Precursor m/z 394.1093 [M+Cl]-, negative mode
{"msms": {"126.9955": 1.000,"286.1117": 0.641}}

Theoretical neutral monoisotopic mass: 359.1401
Which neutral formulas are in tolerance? C19H22ClN3O2 (-0.4 ppm), C10H24ClFN7O2P (-0.7 ppm), C10H26N5O5PS (+1.9 ppm), C13H27Cl2N3O4 (+5.7 ppm), C12H24F3N5S2 (-7.3 ppm); 67 CHNOPSFCl formulas within 10 ppm
What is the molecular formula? C19H22ClN3O2
Fragment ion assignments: 286.1117 C16H17ClN3-, 126.9955 C6H4ClO-
Translate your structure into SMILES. CC(Oc1ccccc1Cl)C(=O)Nc1ccc(N2CCCCC2)nc1
MS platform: Bruker timsTOF Pro 2
Energy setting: 40 eV
CCS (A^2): 205.1
